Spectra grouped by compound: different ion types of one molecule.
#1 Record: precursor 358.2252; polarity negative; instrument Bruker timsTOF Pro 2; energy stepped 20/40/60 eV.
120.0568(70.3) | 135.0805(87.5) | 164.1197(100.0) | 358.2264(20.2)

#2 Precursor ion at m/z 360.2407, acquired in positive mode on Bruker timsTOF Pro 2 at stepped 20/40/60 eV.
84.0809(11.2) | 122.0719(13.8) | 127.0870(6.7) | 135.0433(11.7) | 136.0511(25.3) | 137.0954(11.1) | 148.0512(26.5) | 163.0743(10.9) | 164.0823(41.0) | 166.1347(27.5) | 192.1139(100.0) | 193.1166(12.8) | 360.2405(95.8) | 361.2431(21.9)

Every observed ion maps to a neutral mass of 359.2325 from 358.2252 as [M-H]-; 359.2334 from 360.2407 as [M+H]+.
Give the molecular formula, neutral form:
C19H29N5O2
Assign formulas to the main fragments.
from the [M+H]+ precursor, 192.1139 C10H14N3O+, 166.1347 C9H16N3+, 164.0823 C8H10N3O+, 148.0512 C7H6N3O+, 136.0511 C6H6N3O+
Q: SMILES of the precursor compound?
CCN(CC)c1ccc(NC(=O)NC2CCN(C(=O)C3CC3)CC2)cn1
